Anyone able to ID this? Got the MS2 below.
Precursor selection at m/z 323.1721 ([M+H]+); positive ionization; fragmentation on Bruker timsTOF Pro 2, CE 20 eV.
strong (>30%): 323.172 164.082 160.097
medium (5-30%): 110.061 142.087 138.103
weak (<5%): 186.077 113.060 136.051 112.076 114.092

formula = C15H22N4O4
smiles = COCC1(C(=O)O)CCN(C(=O)Nc2cn(C)nc2C2CC2)C1
name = 1-[(3-cyclopropyl-1-methyl-1H-pyrazol-4-yl)carbamoyl]-3-(methoxymethyl)pyrrolidine-3-carboxylic acid
